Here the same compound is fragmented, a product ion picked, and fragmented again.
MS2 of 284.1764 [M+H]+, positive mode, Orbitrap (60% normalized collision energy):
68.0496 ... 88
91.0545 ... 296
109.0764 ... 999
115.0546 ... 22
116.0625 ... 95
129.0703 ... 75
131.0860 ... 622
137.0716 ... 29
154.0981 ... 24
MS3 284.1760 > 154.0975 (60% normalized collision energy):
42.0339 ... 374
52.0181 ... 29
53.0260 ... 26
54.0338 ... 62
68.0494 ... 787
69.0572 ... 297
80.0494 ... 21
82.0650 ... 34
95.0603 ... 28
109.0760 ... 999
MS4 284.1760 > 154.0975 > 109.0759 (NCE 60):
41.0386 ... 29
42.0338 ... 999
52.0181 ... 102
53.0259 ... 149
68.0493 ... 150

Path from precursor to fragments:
C17H22N3O+ -(C10H10)-> C7H12N3O+ -(CH3NO)-> C6H9N2+
- Assigned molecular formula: C17H21N3O
- Annotation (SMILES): c1(C)ccc2c(c1)CCC2NC(=O)Cc1c(C)n[nH]c1C
